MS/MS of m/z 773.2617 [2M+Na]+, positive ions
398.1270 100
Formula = C17H21N5O3S
Instrument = Bruker timsTOF Pro 2
Collision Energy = 20 eV
Ccs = 261.1
